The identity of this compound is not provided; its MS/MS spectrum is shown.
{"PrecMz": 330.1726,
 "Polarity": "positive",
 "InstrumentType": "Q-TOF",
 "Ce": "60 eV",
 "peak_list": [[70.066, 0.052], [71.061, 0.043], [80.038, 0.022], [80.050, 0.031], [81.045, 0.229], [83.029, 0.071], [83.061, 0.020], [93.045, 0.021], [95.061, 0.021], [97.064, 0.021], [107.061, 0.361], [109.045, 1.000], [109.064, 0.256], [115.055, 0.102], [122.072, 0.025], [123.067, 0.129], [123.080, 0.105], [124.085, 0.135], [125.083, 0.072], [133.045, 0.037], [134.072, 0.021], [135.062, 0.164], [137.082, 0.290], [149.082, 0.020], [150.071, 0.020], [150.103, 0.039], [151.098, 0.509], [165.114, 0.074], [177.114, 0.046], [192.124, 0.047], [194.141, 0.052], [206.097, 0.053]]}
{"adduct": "[M+H]+", "formula": "C17H20FN5O", "groups": "amide; aniline nitrogen; benzene ring; piperazine; pyrimidine; aryl fluoride", "smiles": "CNc1cc(N2CCN(C(=O)Cc3ccccc3F)CC2)ncn1", "name": "2-(2-fluorophenyl)-1-{4-[6-(methylamino)pyrimidin-4-yl]piperazin-1-yl}ethan-1-one"}
